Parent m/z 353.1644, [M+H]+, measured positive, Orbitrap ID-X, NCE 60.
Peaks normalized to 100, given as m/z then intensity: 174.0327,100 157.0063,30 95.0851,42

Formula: C16H24N4O3S
Fragments: 174.0327 C5H8N3O2S+; 157.0063 C5H5N2O2S+; 95.0851 C7H11+
Groups: sulfonamide, urea, pyridine
Smiles: CC(C)NC(=O)NS(=O)(=O)c1cnccc1NC1CC2CCC1C2
